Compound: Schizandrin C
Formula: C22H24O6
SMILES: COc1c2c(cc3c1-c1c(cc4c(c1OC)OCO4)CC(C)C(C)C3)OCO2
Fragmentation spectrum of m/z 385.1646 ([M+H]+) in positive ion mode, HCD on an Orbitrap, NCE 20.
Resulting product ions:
# High (>30%)
385.1637 [C22H25O6+]
# Mid (5-30%)
285.0753 [C16H13O5+] 315.0858 [C17H15O6+] 355.1532 [C21H23O5+]
